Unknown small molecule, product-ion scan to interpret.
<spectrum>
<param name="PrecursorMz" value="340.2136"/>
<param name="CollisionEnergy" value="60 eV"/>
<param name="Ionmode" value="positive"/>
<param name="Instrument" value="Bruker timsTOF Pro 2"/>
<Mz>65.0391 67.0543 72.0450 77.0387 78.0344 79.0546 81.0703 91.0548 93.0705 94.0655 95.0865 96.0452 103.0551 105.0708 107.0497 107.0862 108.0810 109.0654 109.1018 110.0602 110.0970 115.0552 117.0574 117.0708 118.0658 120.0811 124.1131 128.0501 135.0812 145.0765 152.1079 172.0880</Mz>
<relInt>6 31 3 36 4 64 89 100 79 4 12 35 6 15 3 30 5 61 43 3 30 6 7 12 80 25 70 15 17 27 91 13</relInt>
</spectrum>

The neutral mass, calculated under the [M+H]+ assumption, is 340.2136 - 1.0073 = 339.2063 Da.
Accurate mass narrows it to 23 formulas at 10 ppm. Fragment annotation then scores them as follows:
C19H25N5O +1.2 ppm, 100%
C16H26FN5O2 -2.2 ppm, 97%
C17H30N3O2P -3.7 ppm, 97%
C16H29N5OS -8.7 ppm, 97%
Result: C19H25N5O (+1.2 ppm, RDBE 10). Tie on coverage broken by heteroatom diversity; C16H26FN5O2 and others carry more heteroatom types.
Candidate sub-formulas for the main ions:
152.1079 C9H14NO+, loss of C10H12N4
124.1131 C8H14N+, loss of C11H12N4O
118.0658 C8H8N+, loss of C11H18N4O
93.0705 C7H9+, loss of C12H17N5O
91.0548 C7H7+, loss of C12H19N5O; benzyl/tropylium
81.0703 C6H9+, loss of C13H17N5O
79.0546 C6H7+, loss of C13H19N5O
Bond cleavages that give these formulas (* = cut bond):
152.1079 *C(=O)CC1CC2CCC(C1)N2
124.1131 *CC1CC2CCC(C1)N2
118.0658 *Cc1ccc(CN*)cc1
79.0546 *c1ccc(*)cc1
So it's O=C(CC1CC2CCC(C1)N2)NCc1ccc(Cn2cncn2)cc1, which fits C19H25N5O.
